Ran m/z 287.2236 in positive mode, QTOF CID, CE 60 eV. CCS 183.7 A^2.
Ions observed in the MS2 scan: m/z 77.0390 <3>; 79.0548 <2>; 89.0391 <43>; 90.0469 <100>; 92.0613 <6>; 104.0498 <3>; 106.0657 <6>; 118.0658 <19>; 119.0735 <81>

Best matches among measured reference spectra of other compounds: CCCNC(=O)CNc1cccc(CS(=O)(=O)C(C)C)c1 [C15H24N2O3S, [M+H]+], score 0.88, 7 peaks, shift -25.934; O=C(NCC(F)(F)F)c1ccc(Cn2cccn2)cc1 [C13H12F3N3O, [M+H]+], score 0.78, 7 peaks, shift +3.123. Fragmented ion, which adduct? [M+H]+. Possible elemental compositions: C14H27FN4O (-2.0 ppm), C17H26N4 (+2.0 ppm), C16H31ClN2 (-4.4 ppm); 6 CHNOPSFCl formulas within 10 ppm. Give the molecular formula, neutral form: C17H26N4. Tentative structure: CCC(CC)(CC)CNc1cccc(Cn2cncn2)c1. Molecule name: N-(2,2-diethylbutyl)-3-[(1H-1,2,4-triazol-1-yl)methyl]aniline.
